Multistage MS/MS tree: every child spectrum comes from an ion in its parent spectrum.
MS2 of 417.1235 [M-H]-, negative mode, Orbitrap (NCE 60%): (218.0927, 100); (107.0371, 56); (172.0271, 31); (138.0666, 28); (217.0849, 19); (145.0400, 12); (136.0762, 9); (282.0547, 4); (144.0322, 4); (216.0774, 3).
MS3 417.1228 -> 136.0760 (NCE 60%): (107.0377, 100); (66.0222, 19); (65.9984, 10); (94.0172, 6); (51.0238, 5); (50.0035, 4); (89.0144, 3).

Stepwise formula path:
C19H21N4O5S- -(C11H11N3O4S)-> C8H10NO-
Formula: C19H22N4O5S
Name: 5-{4-[(4-ETHOXYPHENYL)SULFAMOYL]-5-METHYLFURAN-2-YL}-N,N-DIMETHYL-1H-PYRAZOLE-4-CARBOXAMIDE
Smiles: CCOc1ccc(NS(=O)(=O)c2cc(-c3[nH]ncc3C(=O)N(C)C)oc2C)cc1
